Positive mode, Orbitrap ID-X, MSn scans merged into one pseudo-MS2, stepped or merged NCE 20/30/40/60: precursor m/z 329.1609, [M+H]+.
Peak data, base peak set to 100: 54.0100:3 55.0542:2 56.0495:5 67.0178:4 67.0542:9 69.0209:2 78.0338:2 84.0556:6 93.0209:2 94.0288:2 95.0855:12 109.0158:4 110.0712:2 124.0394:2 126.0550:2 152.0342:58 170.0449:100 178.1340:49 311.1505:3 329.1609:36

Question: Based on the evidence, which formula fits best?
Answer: C17H20N4O3
Question: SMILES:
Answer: c1(OC)cc[nH]c(=O)c1C(=O)Nc1cc(C2CC3CCC2C3)[nH]n1
Question: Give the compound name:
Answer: N-(5-{bicyclo[2.2.1]heptan-2-yl}-1H-pyrazol-3-yl)-4-methoxy-2-oxo-1,2-dihydropyridine-3-carboxamide
